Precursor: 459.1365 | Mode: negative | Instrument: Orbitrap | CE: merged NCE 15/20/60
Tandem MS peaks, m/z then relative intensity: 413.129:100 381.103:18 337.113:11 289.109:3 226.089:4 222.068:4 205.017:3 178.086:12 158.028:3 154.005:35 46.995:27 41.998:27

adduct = [M+HCOO]-
neutral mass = 414.1380
precursor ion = C20H28ClN2O6S-
formula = C19H27ClN2O4S
smiles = COC(=O)C(CCSC)NC(=O)C(CC(C)C)NC(=O)c1ccc(Cl)cc1
